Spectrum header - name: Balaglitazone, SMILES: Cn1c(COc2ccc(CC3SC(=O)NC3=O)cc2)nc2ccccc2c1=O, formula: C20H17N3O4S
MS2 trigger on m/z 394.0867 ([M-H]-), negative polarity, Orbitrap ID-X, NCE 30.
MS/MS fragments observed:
Large, 30-100%:
151.0218, 179.0166, 214.0614
Medium, 5-30%:
72.9749
Small, 0-5%:
145.0291, 288.0435
